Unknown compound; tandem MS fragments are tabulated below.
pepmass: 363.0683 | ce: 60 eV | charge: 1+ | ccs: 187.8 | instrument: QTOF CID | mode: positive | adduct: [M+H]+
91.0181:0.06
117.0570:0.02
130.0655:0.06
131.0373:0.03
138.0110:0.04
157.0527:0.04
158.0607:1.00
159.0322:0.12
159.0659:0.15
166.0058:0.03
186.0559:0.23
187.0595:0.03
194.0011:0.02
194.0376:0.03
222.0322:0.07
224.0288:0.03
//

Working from [M+H]+: M = 363.0683 - 1.0073 = 362.0610 Da.
Of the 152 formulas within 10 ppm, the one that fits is C16H15ClN4O2S (+1.7 ppm, RDBE 11).
Annotated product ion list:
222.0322 C11H9ClNO2+, loss of C5H7N3S
186.0559 C11H8NO2+, loss of C5H8ClN3S
158.0607 C10H8NO+, loss of C6H8ClN3OS
138.0110 C7H5ClN+, loss of C9H11N3O2S
130.0655 C9H8N+, loss of C7H8ClN3O2S
Matched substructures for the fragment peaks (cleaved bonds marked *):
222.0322 *C(=O)c1ccc(Cl)c(N2CCCC2=O)c1
186.0559 *C(=O)c1ccc(*)c(N2CCCC2=O)c1
158.0607 *c1ccc(*)c(N2CCCC2=O)c1
Everything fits 4-chloro-N-(5-cyclopropyl-1,3,4-thiadiazol-2-yl)-3-(2-oxopyrrolidin-1-yl)benzamide, C16H15ClN4O2S, SMILES C1CC(=O)N(c2cc(C(=O)Nc3nnc(C4CC4)s3)ccc2Cl)C1.
